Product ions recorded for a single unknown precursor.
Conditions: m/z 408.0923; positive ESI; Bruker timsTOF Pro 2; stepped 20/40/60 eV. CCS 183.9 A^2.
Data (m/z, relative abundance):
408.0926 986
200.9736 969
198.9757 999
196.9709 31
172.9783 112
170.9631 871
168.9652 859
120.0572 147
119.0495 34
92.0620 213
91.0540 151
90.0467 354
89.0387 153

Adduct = [M+H]+
Precursor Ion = C18H23BrN3O3+
Fragments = 198.9757 C8H8BrO+; 168.9652 C7H6Br+; 120.0572 C6H6N3+; 119.0495 C8H7O+; 92.0620 C7H8+; 91.0540 C7H7+; 90.0467 C7H6+; 89.0387 C7H5+
Formula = C18H22BrN3O3
Smiles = c1cc(OC)c(CN(C)C(=O)c2ccc(=O)n(CCCC)n2)cc1Br
